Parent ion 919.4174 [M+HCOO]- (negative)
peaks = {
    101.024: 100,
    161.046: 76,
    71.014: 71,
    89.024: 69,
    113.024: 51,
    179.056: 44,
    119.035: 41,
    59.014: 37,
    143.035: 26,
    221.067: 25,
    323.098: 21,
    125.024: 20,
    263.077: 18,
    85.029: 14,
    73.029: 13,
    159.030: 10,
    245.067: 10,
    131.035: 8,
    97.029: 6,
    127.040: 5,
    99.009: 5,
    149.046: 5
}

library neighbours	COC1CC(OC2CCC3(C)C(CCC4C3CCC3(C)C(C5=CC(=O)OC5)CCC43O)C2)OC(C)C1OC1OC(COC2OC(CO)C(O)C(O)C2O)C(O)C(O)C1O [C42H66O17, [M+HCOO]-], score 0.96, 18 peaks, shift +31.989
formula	C42H66O19
fragments	179.056 C6H11O6-; 161.046 C6H9O5-; 119.035 C4H7O4-; 113.024 C5H5O3-; 101.024 C4H5O3-; 89.024 C3H5O3-; 71.014 C3H3O2-; 59.014 C2H3O2-
class	Steroid lactones
smiles	COC1C(O)C(OC2CCC3(C)C(CCC4C3CCC35COC6(COC(=O)C6)C3CCC45O)C2)OC(C)C1OC1OC(CO)C(OC2OC(CO)C(O)C(O)C2O)C(O)C1O
instrument	Orbitrap ID-X
collision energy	NCE 30
